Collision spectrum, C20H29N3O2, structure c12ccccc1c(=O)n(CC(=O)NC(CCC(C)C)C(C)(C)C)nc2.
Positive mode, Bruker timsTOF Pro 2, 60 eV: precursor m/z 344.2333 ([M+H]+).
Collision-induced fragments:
low abundance, 0-5%: 102.034,103.042,104.026
less abundant, 5-30%: 77.039 [C6H5+],104.050,129.046 [C8H5N2+],130.030 [C8H4NO+]
abundant, 30-100%: 132.045,159.056 [C9H7N2O+]
